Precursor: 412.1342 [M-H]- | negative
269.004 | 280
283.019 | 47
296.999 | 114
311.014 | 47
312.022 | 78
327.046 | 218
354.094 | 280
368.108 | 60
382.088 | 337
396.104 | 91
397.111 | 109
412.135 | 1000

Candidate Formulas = C21H23N3O4S (+1.3 ppm), C19H25F2N3OS2 (+1.9 ppm), C18H30ClF2NOS2 (-2.6 ppm), C16H27ClF2N3O3P (-7.7 ppm); 158 CHNOPSFCl formulas within 10 ppm
Formula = C21H23N3O4S
Precursor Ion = C21H22N3O4S-
Neutral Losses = CH3 (a methyl radical) to 397.111; C5H11N (piperidine) to 327.046
Smiles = COc1ccc(-c2csc3nc(CC(=O)N4CCCCC4)[nH]c(=O)c23)cc1OC
Instrument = Bruker timsTOF Pro 2
Collision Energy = 20/40/60 eV combined
Ccs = 202.5
